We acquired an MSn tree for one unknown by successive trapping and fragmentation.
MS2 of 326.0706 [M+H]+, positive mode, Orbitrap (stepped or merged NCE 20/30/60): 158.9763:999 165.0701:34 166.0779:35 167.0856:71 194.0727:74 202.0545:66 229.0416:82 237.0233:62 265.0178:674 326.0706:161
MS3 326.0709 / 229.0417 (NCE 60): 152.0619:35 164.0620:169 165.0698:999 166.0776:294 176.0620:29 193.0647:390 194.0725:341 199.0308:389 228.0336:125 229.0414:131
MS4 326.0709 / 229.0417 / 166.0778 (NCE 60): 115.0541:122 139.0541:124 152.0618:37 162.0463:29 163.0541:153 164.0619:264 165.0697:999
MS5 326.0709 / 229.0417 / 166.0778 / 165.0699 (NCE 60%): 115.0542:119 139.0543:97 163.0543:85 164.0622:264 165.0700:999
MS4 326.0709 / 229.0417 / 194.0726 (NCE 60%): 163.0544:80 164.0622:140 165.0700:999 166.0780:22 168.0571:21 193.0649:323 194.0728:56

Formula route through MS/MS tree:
C16H18Cl2NO2+, minus C2H8ClNO gives C14H10ClO+, minus Cl gives C14H10O+
Formula: C16H17Cl2NO2
Structure, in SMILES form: c1(Cl)ccc(COc2cccc(CNCCO)c2)c(Cl)c1
